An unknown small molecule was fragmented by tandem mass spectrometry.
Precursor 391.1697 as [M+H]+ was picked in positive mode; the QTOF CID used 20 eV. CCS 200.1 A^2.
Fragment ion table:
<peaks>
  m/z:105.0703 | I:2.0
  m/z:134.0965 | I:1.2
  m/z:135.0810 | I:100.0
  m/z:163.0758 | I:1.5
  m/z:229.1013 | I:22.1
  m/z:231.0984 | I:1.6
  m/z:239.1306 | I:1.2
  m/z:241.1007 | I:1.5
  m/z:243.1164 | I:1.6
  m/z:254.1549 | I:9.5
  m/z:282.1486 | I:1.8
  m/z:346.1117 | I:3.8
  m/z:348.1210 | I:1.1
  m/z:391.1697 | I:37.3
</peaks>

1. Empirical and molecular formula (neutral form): C20H26N2O4S
2. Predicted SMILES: COc1ccc(C)cc1CC(=O)Nc1cc(S(=O)(=O)N(C)C)cc(C)c1C
